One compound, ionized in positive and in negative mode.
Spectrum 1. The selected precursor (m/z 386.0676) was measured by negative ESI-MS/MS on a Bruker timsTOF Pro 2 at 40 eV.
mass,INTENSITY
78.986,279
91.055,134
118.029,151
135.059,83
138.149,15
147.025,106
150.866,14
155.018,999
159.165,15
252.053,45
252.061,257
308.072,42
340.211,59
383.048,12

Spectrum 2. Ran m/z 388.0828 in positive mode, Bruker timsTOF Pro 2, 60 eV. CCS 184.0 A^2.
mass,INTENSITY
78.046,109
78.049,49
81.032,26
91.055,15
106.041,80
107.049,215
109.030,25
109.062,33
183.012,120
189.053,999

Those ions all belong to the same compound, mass 387.0749 from 386.0676 as [M-H]-, 387.0755 from 388.0828 as [M+H]+.
{"formula": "C17H16F3NO4S", "fragments": "from the [M+H]+ precursor, 189.053 C9H8F3O+; 107.049 C7H7O+; 106.041 C7H6O+; 78.046 C6H6+", "name": "2-methanesulfonyl-N-{[4-(2,2,2-trifluoroethoxy)phenyl]methyl}benzamide", "smiles": "CS(=O)(=O)c1ccccc1C(=O)NCc1ccc(OCC(F)(F)F)cc1"}
